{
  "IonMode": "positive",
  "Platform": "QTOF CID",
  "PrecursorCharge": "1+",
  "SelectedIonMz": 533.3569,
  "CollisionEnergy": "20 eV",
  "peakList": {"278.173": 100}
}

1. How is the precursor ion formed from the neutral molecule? [2M+Na]+
2. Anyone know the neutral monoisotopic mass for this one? 255.1834
3. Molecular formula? C14H25NO3
